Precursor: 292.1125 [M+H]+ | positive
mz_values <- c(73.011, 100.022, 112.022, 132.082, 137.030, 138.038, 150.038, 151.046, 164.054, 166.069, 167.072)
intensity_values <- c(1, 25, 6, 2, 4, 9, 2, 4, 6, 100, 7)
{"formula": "C14H17N3O2S", "smiles": "C1CCCC1(NC(=O)c1cc(C)no1)c1nc(C)cs1", "instrument": "Bruker timsTOF Pro 2", "collision_energy": "40 eV", "ccs": "166.4"}
